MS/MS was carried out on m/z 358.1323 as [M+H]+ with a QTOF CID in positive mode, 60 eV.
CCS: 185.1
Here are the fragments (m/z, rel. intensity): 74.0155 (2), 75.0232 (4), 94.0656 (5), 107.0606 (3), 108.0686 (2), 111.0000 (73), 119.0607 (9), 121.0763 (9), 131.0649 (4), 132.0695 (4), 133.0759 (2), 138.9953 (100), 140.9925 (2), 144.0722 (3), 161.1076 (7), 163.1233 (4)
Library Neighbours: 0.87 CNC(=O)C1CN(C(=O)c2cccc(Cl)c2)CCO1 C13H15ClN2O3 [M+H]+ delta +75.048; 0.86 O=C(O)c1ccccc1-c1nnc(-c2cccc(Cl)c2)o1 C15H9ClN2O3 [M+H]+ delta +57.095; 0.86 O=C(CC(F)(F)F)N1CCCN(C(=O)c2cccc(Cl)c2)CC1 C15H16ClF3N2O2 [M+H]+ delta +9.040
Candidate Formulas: C19H20ClN3O2 (+1.7 ppm), C11H24ClN5O4S (+3.6 ppm), C13H21F2NO8 (+4.2 ppm), C20H23NOS2 (+8.2 ppm), C12H25ClN3O5P (+8.4 ppm); 73 CHNOPSFCl formulas within 10 ppm
Formula: C19H20ClN3O2
Smiles: O=C(CNC(=O)c1cccc(Cl)c1)Nc1ccccc1N1CCCC1
